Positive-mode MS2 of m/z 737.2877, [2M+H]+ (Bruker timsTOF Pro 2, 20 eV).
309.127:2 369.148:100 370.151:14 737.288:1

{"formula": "C17H24N2O5S", "fragments": "369.148 C17H25N2O5S+", "smiles": "S(=O)(=O)(NC)c1cc(C(=O)N2CCC(OC(C)=O)CC2)cc(C)c1C"}
